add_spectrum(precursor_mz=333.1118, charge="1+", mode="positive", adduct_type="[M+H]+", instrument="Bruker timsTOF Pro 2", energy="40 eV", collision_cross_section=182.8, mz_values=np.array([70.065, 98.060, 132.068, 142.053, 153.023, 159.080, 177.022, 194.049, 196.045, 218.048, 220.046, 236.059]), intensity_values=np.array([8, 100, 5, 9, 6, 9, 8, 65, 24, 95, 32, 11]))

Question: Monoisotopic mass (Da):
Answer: 332.1040
Question: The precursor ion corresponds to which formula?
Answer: C16H18ClN4O2+
Question: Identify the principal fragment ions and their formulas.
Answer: 236.059 C11H11ClN3O+; 218.048 C11H9ClN3+; 194.049 C9H9ClN3+; 177.022 C9H6ClN2+; 142.053 C9H6N2+; 98.060 C5H8NO+; 70.065 C4H8N+
Question: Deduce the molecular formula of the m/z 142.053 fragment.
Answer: C9H6N2+
Question: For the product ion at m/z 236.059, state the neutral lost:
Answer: C5H7NO
Question: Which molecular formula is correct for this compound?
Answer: C16H17ClN4O2
Question: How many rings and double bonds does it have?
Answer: 10
Question: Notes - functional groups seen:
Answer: amide, lactam, benzene ring, pyrazole, aryl chloride
Question: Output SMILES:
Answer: O=C(CC1CCCC(=O)N1)Nc1ccn(-c2ccc(Cl)cc2)n1
Question: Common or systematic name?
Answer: N-[1-(4-chlorophenyl)-1H-pyrazol-3-yl]-2-(6-oxopiperidin-2-yl)acetamide
